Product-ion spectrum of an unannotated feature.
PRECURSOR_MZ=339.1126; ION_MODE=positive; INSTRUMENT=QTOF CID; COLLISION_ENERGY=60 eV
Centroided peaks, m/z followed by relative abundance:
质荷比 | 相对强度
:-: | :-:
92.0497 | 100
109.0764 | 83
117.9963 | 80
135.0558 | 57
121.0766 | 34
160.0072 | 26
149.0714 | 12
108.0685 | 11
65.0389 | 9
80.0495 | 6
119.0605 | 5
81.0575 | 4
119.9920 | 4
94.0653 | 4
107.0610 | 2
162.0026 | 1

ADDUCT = [M+H]+
NEUTRAL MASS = 338.1049
FORMULA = C14H18N4O4S
RDBE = 8
SMILES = Cc1cccc(NC(=O)CN(C)S(=O)(=O)c2c(C)noc2C)n1
